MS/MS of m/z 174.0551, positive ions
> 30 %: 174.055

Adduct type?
[M+H]+
Neutral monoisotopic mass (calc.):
173.0477
Which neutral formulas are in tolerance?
C10H7NO2 (+0.8 ppm), C5H10F3NS (-4.5 ppm)
Empirical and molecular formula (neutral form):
C10H7NO2
Instrument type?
Orbitrap ID-X
Which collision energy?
NCE 20
